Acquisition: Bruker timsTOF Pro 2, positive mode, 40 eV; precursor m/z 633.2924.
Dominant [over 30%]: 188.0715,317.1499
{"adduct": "[2M+H]+", "formula": "C17H20N2O4", "smiles": "C1CN(C(=O)c2ccc3c(c2)CCN3C(C)=O)CC1(C)C(=O)O"}
